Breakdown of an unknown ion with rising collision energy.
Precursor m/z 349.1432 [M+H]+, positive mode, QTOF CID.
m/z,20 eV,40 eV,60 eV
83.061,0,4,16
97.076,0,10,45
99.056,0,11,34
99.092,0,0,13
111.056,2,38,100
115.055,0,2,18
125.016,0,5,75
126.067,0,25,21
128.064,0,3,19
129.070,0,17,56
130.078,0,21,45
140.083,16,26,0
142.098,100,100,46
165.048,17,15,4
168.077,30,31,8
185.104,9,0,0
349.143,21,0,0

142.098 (C6H12N3O+) dominates at low energy and 111.056 (C5H7N2O+) at high energy.
- Assign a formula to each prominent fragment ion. 168.077 C7H10N3O2+, 165.048 C10H10Cl+, 142.098 C6H12N3O+, 140.083 C6H10N3O+, 130.078 C10H10+, 129.070 C10H9+, 126.067 C5H8N3O+, 125.016 C7H6Cl+
- Formula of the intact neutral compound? C17H21ClN4O2
- Deduced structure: C1C2CNC(=O)N2CCN1C(=O)NC1CC(c2ccc(Cl)cc2)C1
